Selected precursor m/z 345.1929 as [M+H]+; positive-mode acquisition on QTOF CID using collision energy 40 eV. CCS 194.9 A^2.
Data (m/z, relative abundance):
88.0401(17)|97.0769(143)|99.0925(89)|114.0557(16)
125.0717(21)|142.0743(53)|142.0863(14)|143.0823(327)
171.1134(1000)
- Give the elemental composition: C18H24N4O3
- Molecular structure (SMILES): CCOC(=O)N1CCN(Cc2nnc(Cc3ccccc3C)o2)CC1
- Name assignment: ethyl 4-({5-[(2-methylphenyl)methyl]-1,3,4-oxadiazol-2-yl}methyl)piperazine-1-carboxylate
